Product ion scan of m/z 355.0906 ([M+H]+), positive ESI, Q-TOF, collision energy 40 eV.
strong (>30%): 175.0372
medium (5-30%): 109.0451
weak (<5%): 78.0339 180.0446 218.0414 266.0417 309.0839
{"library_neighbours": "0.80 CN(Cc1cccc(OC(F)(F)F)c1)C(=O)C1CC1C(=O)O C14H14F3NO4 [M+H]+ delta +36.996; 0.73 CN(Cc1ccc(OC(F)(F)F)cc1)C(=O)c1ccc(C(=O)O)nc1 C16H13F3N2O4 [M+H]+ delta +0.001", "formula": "C16H13F3N2O4", "fragments": "175.0372 C8H6F3O+", "smiles": "CN(Cc1ccccc1OC(F)(F)F)C(=O)c1ccc(C(=O)O)nc1", "name": "5-[methyl({[2-(trifluoromethoxy)phenyl]methyl})carbamoyl]pyridine-2-carboxylic acid"}
